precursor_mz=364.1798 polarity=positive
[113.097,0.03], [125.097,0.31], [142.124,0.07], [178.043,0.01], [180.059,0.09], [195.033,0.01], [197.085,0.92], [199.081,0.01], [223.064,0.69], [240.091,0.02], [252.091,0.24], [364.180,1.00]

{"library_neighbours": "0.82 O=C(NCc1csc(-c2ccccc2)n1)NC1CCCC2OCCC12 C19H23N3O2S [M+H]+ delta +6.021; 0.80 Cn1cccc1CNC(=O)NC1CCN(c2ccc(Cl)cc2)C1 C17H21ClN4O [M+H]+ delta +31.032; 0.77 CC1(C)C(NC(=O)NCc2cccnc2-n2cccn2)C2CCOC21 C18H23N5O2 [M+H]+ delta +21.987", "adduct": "[M+H]+", "formula": "C19H26ClN3O2", "smiles": "C(=C)(C)C1OCCC1CNC(=O)NC1CCN(c2cccc(Cl)c2)C1", "instrument": "Bruker timsTOF Pro 2", "collision_energy": "20 eV", "ccs": "192.4"}
